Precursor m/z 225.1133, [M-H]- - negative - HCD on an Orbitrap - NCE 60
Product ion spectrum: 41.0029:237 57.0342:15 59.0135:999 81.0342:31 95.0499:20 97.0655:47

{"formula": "C12H18O4", "class": "Fatty Acyls / Lineolic acids and derivatives", "smiles": "O=C(O)CC1CCC(=O)C1CC=CCCO", "name": "12-hydroxyjasmonic acid"}
